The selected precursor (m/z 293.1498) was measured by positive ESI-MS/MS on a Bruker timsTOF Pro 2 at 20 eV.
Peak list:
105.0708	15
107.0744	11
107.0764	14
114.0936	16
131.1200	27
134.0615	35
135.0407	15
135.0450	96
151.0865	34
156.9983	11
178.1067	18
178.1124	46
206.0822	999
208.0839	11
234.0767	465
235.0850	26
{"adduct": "[M+H]+", "neutral_mass": "292.1423", "diagnostic_ions": "135.0450 = methylenedioxybenzyl or methoxybenzoyl", "formula": "C15H20N2O4", "rdbe": "7", "groups": "amide, benzene ring", "smiles": "CCN(C)C(=O)C(C)NC(=O)Cc1ccc2c(c1)OCO2", "name": "2-[2-(1,3-dioxaindan-5-yl)acetamido]-N-ethyl-N-methylpropanamide"}
